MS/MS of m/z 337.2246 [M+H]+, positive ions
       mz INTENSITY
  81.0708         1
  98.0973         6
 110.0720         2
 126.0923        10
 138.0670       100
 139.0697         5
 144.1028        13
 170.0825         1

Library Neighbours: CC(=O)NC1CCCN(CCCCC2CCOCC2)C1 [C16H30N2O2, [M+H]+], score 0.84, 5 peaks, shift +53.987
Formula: C17H28N4O3
Fragments: 144.1028 C7H14NO2+; 138.0670 C6H8N3O+; 126.0923 C7H12NO+; 98.0973 C6H12N+
Smiles: Cc1cc(NC(=O)N2CC(C(=O)OC(C)(C)C)CCC2C)n(C)n1
Instrument: Bruker timsTOF Pro 2
Collision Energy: 40 eV
Ccs: 184.4
